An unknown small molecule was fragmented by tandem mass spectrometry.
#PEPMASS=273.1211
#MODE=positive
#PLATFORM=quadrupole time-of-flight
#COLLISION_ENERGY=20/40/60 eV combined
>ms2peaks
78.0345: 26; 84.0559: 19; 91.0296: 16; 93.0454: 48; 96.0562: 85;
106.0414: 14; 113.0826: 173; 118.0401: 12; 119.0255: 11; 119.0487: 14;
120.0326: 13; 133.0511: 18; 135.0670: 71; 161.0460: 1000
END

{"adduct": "[M+H]+", "formula": "C11H12N8O", "smiles": "Cc1n[nH]c(CNC(=O)Nc2nc3ccccn3n2)n1"}
